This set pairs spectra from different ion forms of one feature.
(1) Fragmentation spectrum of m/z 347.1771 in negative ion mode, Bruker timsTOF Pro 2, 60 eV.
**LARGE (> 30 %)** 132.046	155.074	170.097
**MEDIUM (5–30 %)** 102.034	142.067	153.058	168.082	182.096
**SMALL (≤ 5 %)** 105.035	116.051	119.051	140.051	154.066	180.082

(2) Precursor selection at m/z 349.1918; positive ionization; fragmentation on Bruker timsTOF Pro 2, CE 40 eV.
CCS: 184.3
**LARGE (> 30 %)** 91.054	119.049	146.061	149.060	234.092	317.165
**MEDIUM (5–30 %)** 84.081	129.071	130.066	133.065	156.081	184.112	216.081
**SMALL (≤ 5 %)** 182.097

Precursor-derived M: 348.1844 from 347.1771 as [M-H]-; 348.1845 from 349.1918 as [M+H]+.
formula: C22H24N2O2
fragments: from the [M+H]+ precursor, 317.165 C21H21N2O+; 149.060 C9H9O2+; 146.061 C9H8NO+; 119.049 C8H7O+; 91.054 C7H7+
smiles: COCc1ccccc1C(=O)N1CCC(c2cc3ccccc3[nH]2)CC1
